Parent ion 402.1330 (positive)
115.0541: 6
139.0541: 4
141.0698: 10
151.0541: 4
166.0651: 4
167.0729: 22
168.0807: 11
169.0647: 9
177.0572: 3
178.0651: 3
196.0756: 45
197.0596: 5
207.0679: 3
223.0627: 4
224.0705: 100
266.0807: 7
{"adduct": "[M+H]+", "neutral_mass": "401.1263", "formula": "C24H19NO5", "rdbe": "16", "groups": "ester, lactam, benzene ring", "smiles": "CC(=O)Oc1ccc(C2(c3ccc(OC(C)=O)cc3)C(=O)Nc3ccccc32)cc1", "name": "Oxyphenisatin acetate", "instrument": "Orbitrap ID-X, MSn scans merged into one pseudo-MS2", "collision_energy": "stepped or merged NCE 15/20/40/60"}
